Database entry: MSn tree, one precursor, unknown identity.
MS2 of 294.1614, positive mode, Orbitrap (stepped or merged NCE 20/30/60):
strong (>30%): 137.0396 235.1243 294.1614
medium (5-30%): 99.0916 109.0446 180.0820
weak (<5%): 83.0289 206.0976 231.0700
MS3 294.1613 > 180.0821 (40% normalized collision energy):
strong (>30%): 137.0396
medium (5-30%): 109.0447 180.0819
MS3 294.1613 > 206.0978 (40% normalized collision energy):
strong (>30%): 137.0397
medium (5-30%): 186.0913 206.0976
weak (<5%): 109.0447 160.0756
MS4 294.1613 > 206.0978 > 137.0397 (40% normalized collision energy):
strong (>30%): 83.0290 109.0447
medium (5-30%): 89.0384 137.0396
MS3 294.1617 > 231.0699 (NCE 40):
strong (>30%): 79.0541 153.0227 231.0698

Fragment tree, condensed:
C15H21FN3O2+ -(C5H10N2O)-> C10H11FNO+
C15H21FN3O2+ -(C3H8N2O)-> C12H13FNO+ -(C4H7N)-> C8H6FO+
C15H21FN3O2+ -(C2H11N2)-> C13H10FNO2+
- Ionized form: [M+H]+
- Elemental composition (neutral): C15H20FN3O2
- What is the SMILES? CNC(=O)CN1CCN(C(=O)c2cc(C)ccc2F)CC1
